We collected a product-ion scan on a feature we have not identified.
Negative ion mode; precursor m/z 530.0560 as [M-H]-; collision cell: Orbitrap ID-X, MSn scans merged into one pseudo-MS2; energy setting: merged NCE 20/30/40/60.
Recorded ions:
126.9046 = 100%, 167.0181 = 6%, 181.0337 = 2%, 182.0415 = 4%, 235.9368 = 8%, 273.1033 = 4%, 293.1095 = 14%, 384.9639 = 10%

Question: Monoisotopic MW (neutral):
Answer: 531.0631
Question: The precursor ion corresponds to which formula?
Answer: C21H20F3IN3O2-
Question: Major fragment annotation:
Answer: 235.9368 C6H4FIN-; 126.9046 I-
Question: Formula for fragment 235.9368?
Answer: C6H4FIN-
Question: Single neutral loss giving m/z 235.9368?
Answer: C15H16F2N2O2
Question: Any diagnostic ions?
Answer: 126.9046 = iodide
Question: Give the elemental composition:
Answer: C21H21F3IN3O2
Question: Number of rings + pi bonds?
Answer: 11
Question: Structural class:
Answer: Benzoic acids and derivatives
Question: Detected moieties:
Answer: amide; alcohol; secondary amine; aniline nitrogen; benzene ring; piperidine; aryl fluoride
Question: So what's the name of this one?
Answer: Cobimetinib
Question: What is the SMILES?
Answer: O=C(c1ccc(F)c(F)c1Nc1ccc(I)cc1F)N1CC(O)(C2CCCCN2)C1
